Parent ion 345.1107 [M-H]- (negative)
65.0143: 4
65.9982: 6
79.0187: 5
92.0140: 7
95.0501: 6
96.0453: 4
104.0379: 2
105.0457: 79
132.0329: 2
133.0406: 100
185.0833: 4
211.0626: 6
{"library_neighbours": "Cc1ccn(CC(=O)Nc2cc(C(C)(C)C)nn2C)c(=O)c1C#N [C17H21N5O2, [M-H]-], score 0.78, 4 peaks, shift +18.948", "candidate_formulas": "C14H25ClF2O3S (-0.4 ppm), C18H14N6O2 (+0.4 ppm), C14H19FN2O7 (+1.0 ppm), C12H21F3N2O4S (+1.6 ppm); 44 CHNOPSFCl formulas within 5 ppm", "formula": "C18H14N6O2", "precursor_ion": "C18H13N6O2-", "rdbe": "15", "groups": "amide; aniline nitrogen; benzene ring; furan; pyrazole; pyrimidine", "smiles": "O=C(Nc1ccc(Nc2ncccn2)cc1)c1cn[nH]c1-c1ccco1", "instrument": "Orbitrap ID-X", "collision_energy": "NCE 60"}
